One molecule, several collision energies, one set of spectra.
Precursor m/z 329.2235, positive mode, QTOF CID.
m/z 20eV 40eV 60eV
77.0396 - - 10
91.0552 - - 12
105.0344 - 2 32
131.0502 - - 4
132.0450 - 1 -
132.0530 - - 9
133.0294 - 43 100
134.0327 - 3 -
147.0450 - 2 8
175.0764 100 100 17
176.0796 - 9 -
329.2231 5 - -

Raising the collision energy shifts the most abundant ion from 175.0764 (C11H11O2+) to 133.0294 (C8H5O2+).
Anyone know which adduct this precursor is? [M+H]+. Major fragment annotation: 175.0764 C11H11O2+, 133.0294 C8H5O2+, 105.0344 C7H5O+, 91.0552 C7H7+. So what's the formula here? C20H28N2O2. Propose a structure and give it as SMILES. CCC(CC)CN(CCC#N)C(=O)c1cccc2c1OC(C)(C)C2.
